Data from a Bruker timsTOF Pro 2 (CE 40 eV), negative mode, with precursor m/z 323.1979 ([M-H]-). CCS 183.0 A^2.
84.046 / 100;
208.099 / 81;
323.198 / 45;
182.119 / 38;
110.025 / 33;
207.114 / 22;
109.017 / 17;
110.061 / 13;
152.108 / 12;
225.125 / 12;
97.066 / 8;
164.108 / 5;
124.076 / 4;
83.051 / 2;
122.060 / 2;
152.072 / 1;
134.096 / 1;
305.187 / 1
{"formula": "C17H28N2O4", "smiles": "O=C(NC1CCCOCC1)C1CC1C(=O)NC1CCCOCC1"}
